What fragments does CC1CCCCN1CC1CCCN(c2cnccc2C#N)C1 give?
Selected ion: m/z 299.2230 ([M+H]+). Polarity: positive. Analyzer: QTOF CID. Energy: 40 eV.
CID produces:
mz: 112.112, int: 49 (C7H14N+)
mz: 132.056, int: 8 (C7H6N3+)
mz: 146.072, int: 100 (C8H8N3+)
mz: 158.072, int: 3 (C9H8N3+)
mz: 172.088, int: 2 (C10H10N3+)
mz: 183.092, int: 3 (C12H11N2+)
mz: 200.119, int: 23 (C12H14N3+)
mz: 299.223, int: 13 (C18H27N4+)
Ion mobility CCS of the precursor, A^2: 170.3
